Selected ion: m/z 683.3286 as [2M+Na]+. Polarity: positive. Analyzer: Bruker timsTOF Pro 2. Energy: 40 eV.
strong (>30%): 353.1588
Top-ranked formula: C17H22N4O3
